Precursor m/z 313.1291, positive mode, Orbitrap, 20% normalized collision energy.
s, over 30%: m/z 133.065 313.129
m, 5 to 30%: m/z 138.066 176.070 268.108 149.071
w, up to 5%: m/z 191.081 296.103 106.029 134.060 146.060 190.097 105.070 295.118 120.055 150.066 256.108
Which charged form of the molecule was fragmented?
[M+H]+
What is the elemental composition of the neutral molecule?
C16H16N4O3
Predicted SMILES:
CC(=NNC(=O)c1cccnc1)c1ccccc1OCC(N)=O
